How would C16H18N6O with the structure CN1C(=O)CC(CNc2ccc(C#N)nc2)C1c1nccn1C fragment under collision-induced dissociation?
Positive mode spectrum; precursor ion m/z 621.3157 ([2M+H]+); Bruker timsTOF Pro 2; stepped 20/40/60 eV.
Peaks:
311.1611|1.00 C16H19N6O+,
280.1214|0.13 C15H14N5O+,
180.1144|0.08 C9H14N3O+,
98.0612|0.06 C5H8NO+,
149.0713|0.06 C8H9N2O+,
83.0621|0.05 C4H7N2+
